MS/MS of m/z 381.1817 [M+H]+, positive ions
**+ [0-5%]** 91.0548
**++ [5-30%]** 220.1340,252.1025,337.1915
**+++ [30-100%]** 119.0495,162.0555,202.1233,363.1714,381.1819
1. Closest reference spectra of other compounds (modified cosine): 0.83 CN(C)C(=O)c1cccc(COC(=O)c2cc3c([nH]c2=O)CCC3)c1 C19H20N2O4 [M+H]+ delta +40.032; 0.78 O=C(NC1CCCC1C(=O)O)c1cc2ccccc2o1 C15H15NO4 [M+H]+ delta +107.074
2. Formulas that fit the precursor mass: C13H26FN6O4P (+1.9 ppm), C22H24N2O4 (+2.1 ppm), C17H30F2N2OS2 (-6.2 ppm), C19H34ClFS2 (-8.0 ppm); 84 CHNOPSFCl formulas within 10 ppm
3. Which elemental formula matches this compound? C22H24N2O4
4. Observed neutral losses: H2O (water) to 363.1714; CO2 (carbon dioxide) to 337.1915
5. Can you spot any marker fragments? 91.0548 = benzyl/tropylium
6. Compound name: [3-(piperidine-1-carbonyl)phenyl]methyl 2-oxo-1H,2H,5H,6H,7H-cyclopenta[b]pyridine-3-carboxylate
7. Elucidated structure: O=C(OCc1cccc(C(=O)N2CCCCC2)c1)c1cc2c([nH]c1=O)CCC2
8. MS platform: Bruker timsTOF Pro 2
9. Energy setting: 20 eV
10. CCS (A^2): 194.4
